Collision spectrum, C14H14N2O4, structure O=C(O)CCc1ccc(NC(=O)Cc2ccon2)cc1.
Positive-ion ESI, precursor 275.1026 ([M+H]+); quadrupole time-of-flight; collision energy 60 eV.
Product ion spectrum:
```text
[106.0652,100],
[77.0383,31],
[82.0287,18],
[103.0545,15],
[107.0494,10],
[79.0550,8],
[90.0470,5],
[89.0389,5],
[91.0547,4],
[110.0239,4],
[93.0572,3],
[90.0439,3],
[107.0732,2],
[102.0455,2]
```
